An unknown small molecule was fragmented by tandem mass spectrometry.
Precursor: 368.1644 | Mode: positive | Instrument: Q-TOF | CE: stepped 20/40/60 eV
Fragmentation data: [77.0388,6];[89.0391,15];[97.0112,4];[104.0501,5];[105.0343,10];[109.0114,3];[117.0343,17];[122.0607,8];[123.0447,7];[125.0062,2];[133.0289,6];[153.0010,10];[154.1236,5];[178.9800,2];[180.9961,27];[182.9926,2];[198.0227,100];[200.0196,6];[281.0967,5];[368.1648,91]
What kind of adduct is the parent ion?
[M+H]+
What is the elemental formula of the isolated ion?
C17H26N3O4S+
Interpreted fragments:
198.0227 C8H8NO3S+, 180.9961 C8H5O3S+, 117.0343 C8H5O+
Fragment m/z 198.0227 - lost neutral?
C9H18N2O
Which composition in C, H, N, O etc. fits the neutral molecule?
C17H25N3O4S
Equivalents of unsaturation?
7
Compound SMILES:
Cc1c(C(=O)N2CCC(N3CCOCC3)C2C)cccc1S(N)(=O)=O
